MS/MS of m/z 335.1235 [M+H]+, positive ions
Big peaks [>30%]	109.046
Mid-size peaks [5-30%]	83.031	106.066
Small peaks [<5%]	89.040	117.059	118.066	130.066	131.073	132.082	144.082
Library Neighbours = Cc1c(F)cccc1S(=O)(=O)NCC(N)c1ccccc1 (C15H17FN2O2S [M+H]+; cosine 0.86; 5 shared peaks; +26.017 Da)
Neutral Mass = 334.1151
Candidate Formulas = C10H19N6O5P (+2.3 ppm), C9H24ClN4O5P (-3.2 ppm), C17H19FN2O2S (+3.3 ppm), C15H27O2PS2 (-8.3 ppm), C11H24FO8P (-9.2 ppm); 77 CHNOPSFCl formulas within 10 ppm
Formula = C17H19FN2O2S
Precursor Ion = C17H20FN2O2S+
Groups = sulfonamide, benzene ring, pyridine, aryl fluoride
Smiles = N(CC1(c2ccccn2)CCC1)S(=O)(=O)Cc1ccccc1F
Instrument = Bruker timsTOF Pro 2
Collision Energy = 60 eV
